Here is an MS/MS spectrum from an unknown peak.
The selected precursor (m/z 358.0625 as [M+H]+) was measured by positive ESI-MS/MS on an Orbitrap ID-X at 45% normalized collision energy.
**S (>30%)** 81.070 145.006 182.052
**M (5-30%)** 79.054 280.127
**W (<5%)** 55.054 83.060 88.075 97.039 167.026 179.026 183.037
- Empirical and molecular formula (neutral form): C14H16ClN3O4S
- Translate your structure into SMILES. Cn1cc(S(=O)(=O)NCC(Cc2cccc(Cl)c2)C(=O)O)cn1
